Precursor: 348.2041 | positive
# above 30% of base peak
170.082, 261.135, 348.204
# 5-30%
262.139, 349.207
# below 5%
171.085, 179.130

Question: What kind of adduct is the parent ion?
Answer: [M+H]+
Question: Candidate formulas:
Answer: C12H28F3N5OS (+0.5 ppm), C17H25N5O3 (+3.1 ppm), C13H29F3N3O2P (+5.4 ppm), C14H29N5O3S (-6.6 ppm), C16H30ClF4N (-10.0 ppm); 24 CHNOPSFCl formulas within 10 ppm
Question: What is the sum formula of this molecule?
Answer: C17H25N5O3
Question: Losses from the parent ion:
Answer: C4H9NO (morpholine) to 261.135
Question: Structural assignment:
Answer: O=C(CCC(=O)N1CCC(Nc2cccnn2)CC1)N1CCOCC1
Question: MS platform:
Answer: Bruker timsTOF Pro 2
Question: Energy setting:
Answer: 20 eV
Question: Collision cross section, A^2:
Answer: 178.5
